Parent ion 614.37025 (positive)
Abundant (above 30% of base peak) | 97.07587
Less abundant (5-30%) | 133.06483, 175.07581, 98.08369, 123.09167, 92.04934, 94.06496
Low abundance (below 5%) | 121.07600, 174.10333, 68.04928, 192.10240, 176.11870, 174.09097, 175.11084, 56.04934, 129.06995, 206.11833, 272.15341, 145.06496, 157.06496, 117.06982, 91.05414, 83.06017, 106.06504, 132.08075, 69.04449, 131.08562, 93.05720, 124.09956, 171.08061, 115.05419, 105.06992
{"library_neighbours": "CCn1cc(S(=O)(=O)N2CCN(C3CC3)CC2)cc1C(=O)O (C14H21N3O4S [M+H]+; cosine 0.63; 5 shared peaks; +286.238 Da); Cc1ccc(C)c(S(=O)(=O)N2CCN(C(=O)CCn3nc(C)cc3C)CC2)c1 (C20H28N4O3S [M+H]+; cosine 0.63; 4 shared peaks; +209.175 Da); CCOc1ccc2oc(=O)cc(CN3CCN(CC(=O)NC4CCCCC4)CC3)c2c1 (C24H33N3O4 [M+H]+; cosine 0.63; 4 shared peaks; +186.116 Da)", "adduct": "[M+H]+", "neutral_mass": "613.3628", "formula": "C36H47N5O4", "class": "Organic acids and derivatives > Carboxylic acids and derivatives > Amino acids, peptides, and analogues", "groups": "amide, alcohol, tertiary amine, benzene ring, pyridine, piperazine", "smiles": "CC(C)(C)NC(=O)C1CN(Cc2cccnc2)CCN1CC(O)CC(Cc1ccccc1)C(=O)NC1c2ccccc2CC1O", "name": "indinavir", "instrument": "Orbitrap ID-X", "collision_energy": "60% (normalized)"}
